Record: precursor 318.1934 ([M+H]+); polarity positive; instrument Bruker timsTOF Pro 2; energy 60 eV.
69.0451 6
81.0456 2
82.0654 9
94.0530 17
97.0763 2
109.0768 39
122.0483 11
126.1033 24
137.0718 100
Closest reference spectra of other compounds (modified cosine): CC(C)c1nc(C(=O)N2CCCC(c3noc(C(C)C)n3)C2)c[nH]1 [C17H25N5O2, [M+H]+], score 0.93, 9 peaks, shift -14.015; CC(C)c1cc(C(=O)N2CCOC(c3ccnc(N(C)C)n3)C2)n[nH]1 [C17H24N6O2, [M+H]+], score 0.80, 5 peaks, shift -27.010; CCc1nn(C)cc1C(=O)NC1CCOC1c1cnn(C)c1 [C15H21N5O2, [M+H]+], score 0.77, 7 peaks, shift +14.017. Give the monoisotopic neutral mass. 317.1852. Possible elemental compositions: C13H24FN5O3 (-0.6 ppm), C8H25ClFN9O (+2.1 ppm), C15H28ClN3O2 (-2.8 ppm), C16H23N5O2 (+3.0 ppm), C13H27ClF3N3 (+4.9 ppm); 16 CHNOPSFCl formulas within 10 ppm. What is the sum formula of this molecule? C16H23N5O2. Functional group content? amide, piperidine, imidazole. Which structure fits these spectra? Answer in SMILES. CCc1nc(C2CCCN(C(=O)c3c[nH]c(C(C)C)n3)C2)no1.
